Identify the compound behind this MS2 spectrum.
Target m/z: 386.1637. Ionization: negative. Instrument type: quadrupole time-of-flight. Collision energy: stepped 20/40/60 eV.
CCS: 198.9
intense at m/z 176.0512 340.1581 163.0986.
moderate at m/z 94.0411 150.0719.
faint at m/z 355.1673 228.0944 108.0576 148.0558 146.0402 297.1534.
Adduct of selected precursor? [M+HCOO]-. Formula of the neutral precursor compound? C18H20FN5O. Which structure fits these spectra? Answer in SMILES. O=C(NC1CC1c1ccc(F)cc1)N1CCN(c2cnccn2)CC1.
